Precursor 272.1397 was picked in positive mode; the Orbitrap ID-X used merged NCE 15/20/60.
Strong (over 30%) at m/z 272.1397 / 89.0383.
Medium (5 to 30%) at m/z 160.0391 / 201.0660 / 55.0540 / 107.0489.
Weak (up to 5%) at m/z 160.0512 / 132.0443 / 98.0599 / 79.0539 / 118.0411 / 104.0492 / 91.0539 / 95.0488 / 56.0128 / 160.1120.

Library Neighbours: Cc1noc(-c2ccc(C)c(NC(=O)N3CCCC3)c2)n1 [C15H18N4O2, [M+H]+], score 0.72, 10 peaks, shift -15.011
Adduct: [M+H]+
Neutral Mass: 271.1321
Candidate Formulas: C8H17N9S (-1.3 ppm), C15H17N3O2 (+1.3 ppm), C7H21N5O4S (+3.7 ppm); 10 CHNOPSFCl formulas within 5 ppm
Formula: C15H17N3O2
Groups: amide; benzene ring; pyrrolidine
Smiles: Cc1nnc(Cc2ccc(C(=O)N3CCCC3)cc2)o1
